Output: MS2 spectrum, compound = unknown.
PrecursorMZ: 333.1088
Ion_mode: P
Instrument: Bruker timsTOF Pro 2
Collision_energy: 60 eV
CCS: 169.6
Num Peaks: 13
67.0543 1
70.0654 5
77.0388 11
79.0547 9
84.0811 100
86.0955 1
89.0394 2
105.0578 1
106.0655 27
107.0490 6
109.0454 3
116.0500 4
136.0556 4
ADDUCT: [M+H]+
FORMULA: C14H18F2N2O3S
SMILES: Cc1ccc(NC(=O)C(F)F)cc1S(=O)(=O)N1CCCCC1
